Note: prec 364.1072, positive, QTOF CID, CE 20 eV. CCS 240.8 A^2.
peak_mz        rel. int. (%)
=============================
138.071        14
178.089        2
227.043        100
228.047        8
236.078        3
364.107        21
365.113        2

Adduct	[M+Na]+
Formula	C18H16FN3O3
Smiles	Cc1cc(NCc2noc(C3COc4ccccc4O3)n2)ccc1F
